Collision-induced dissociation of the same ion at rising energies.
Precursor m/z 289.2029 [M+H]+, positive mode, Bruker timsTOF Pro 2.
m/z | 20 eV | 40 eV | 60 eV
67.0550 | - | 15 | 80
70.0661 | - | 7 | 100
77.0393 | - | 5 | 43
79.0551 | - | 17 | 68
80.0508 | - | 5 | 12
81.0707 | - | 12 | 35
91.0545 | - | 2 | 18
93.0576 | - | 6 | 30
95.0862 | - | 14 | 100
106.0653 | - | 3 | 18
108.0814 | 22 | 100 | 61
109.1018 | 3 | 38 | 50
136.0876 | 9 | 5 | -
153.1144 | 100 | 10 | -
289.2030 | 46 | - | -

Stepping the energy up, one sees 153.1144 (C7H13N4+) lose its lead to 70.0661 (C4H8N+).
1. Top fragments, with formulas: 153.1144 C7H13N4+; 109.1018 C8H13+; 108.0814 C7H10N+; 106.0653 C7H8N+; 95.0862 C7H11+; 93.0576 C6H7N+; 91.0545 C7H7+; 81.0707 C6H9+
2. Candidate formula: C16H24N4O
3. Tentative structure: O=C(CC1CC2CCC1C2)NCc1cn(C2CCC2)nn1
4. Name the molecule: 2-{bicyclo[2.2.1]heptan-2-yl}-N-[(1-cyclobutyl-1H-1,2,3-triazol-4-yl)methyl]acetamide
